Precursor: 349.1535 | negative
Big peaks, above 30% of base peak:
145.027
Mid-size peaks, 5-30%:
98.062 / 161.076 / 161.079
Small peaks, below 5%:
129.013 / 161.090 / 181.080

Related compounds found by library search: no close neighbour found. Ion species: [M-H]-. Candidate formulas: C19H21F3N2O (+0.5 ppm), C14H27FN4OS2 (-0.7 ppm), C14H19FN8O2 (-2.1 ppm), C16H28ClFN2OS (+3.7 ppm), C19H24F2N2S (-5.9 ppm); 54 CHNOPSFCl formulas within 10 ppm. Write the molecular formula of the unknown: C19H21F3N2O. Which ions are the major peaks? 145.027 C7H4F3-; 98.062 C5H8NO-. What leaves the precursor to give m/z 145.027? C12H16N2O. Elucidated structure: CC(NC(=O)C(C)C(N)c1ccccc1)c1cccc(C(F)(F)F)c1. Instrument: Bruker timsTOF Pro 2. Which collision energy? 60 eV. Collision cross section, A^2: 183.3.
